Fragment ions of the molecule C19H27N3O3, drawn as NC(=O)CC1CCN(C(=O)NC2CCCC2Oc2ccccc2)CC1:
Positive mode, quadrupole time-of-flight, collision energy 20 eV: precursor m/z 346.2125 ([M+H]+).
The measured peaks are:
143.118:100,
346.213:76,
126.092:47,
169.098:43,
252.172:7,
152.071:7,
82.065:2
